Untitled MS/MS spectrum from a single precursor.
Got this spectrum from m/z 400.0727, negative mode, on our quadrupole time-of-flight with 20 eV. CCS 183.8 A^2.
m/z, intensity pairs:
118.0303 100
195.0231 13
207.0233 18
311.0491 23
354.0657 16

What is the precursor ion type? [M+HCOO]-. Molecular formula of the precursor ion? C17H14N5O5S-. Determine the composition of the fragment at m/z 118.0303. C7H4NO-. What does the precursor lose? CH2O2 (formic acid from the adduct) to 354.0657. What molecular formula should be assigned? C16H13N5O3S. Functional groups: sulfone; nitrile; benzene ring. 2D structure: CS(=O)(=O)c1ccc(-n2nnnc2COc2cccc(C#N)c2)cc1.
